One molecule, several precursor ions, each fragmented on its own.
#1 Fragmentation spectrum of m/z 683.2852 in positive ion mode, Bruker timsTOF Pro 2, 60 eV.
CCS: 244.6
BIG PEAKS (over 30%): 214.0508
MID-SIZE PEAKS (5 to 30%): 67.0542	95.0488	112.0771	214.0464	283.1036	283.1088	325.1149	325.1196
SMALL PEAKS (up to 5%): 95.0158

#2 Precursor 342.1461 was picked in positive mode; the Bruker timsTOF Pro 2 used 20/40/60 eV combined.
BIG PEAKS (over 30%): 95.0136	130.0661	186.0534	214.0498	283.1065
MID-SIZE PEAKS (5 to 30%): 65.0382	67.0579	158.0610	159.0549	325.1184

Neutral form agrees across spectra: 341.1390 from 683.2852 as [2M+H]+, 341.1388 from 342.1461 as [M+H]+.
{"formula": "C18H19N3O4", "fragments": "from the [2M+H]+ precursor, 283.1088 C16H15N2O3+, 214.0508 C12H8NO3+, 112.0771 C6H10NO+, 95.0488 C6H7O+, 67.0542 C5H7+", "smiles": "NC(=O)CC(NC(=O)c1cccc(NC(=O)c2ccco2)c1)C1CC1"}
